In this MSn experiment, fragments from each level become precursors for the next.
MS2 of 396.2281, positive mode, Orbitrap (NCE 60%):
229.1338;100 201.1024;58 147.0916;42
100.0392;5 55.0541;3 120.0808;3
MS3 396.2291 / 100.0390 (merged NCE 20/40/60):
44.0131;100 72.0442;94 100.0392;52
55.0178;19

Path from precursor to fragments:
C23H30N3O3+, minus C19H24N2O gives C4H6NO2+
Q: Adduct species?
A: [M+H]+
Q: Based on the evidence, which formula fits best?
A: C23H29N3O3
Q: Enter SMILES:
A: O=C(NC1CCCC1)C1CC(=O)N(c2ccc3c(c2)CCN3C(=O)C2CCC2)C1
